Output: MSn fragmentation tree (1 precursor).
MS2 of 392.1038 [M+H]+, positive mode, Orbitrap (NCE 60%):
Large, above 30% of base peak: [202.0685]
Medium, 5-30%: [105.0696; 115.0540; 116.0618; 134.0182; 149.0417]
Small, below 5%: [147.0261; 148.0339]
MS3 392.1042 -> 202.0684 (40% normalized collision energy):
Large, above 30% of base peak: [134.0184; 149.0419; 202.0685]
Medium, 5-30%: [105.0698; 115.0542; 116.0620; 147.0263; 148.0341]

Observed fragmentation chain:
C19H17F3N3OS+ -(C7H5F3N2O)-> C12H12NS+
FORMULA	C19H16F3N3OS
SMILES	Cc1sc(CCNC(=O)c2ccc(C(F)(F)F)nc2)nc1-c1ccccc1
